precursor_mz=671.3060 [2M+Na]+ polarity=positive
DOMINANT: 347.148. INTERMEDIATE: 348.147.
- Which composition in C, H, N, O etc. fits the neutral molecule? C18H20N4O2
- Major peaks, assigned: 347.148 C18H20N4NaO2+
- MS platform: Bruker timsTOF Pro 2
- Collision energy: 20/40/60 eV combined
- CCS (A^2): 264.6
